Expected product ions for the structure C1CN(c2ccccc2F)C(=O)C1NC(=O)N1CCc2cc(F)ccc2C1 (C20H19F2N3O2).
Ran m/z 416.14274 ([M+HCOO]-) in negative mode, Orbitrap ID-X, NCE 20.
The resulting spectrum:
44.99772 / 100%
196.04085 / 13%
324.03104 / 3%
328.06357 / 5%
344.12152 / 5%
370.13681 / 11%
372.05316 / 10%
